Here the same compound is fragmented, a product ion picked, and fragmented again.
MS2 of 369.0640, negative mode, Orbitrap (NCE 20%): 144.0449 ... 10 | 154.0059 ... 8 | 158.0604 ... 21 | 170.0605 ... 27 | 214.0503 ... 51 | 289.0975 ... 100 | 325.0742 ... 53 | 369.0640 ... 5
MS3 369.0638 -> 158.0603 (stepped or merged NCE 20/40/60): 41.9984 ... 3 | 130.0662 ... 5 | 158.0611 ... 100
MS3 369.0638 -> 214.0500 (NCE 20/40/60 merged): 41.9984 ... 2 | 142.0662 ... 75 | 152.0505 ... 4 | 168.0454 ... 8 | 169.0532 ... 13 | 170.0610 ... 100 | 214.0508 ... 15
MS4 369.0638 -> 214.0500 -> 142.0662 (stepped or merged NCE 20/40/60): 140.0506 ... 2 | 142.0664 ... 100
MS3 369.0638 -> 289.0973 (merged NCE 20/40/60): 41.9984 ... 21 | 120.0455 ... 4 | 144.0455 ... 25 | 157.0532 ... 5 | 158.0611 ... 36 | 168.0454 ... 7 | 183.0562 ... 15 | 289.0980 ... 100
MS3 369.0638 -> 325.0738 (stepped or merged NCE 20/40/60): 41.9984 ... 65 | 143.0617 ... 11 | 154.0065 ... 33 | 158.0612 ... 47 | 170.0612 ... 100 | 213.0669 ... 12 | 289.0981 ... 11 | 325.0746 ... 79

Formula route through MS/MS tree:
C19H14ClN2O4- -(C9H6ClNO3)-> C10H8NO-
C19H14ClN2O4- -(C7H6ClNO)-> C12H8NO3- -(C2O3)-> C10H8N-
C19H14ClN2O4- -(CHClO2)-> C18H13N2O2-
C19H14ClN2O4- -(CO2)-> C18H14ClN2O2-
Question: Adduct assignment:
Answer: [M-H]-
Question: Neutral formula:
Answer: C19H15ClN2O4
Question: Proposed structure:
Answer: O=C(NC(Cc1cc(=O)[nH]c2ccccc12)C(=O)O)c1ccccc1Cl
